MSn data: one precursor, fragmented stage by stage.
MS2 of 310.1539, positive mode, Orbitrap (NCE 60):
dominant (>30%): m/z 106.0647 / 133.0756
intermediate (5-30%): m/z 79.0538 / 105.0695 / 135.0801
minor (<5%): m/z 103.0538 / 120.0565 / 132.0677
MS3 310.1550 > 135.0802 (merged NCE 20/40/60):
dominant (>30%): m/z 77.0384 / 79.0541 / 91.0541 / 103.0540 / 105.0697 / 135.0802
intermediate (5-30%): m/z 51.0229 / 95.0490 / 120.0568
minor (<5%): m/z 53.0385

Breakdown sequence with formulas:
C18H20N3O2+ -(C9H9N3O)-> C9H11O+
What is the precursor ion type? [M+H]+. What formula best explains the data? C18H19N3O2. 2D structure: COc1cccc(CCNC(=O)Nc2c[nH]c3ccccc23)c1.
